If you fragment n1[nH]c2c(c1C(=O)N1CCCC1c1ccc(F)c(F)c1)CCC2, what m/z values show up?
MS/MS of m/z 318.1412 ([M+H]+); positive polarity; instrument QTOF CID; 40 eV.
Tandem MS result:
77.039 <29> C6H5+
127.036 <50> C7H5F2+
135.056 <999> C7H7N2O+
167.068 <52> C10H9F2+
